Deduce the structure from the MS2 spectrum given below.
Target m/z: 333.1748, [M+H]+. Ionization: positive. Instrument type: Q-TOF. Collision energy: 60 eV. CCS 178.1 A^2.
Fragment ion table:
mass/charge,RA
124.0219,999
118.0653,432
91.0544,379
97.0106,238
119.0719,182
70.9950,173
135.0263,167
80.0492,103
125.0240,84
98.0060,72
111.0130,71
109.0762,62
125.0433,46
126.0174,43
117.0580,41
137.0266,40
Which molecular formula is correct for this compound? C17H24N4OS. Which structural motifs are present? secondary amine, imidazole, thiazole. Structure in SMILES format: CCn1ccnc1C1OCCC1NCc1cnc(C2CCC2)s1.
